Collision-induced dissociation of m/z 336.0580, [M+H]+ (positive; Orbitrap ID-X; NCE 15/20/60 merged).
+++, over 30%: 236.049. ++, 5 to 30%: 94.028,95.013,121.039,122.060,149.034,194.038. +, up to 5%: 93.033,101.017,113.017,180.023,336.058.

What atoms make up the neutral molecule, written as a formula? C13H13N5O2S2. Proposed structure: CCn1c(SCC(=O)Nc2nccs2)nnc1-c1ccco1.
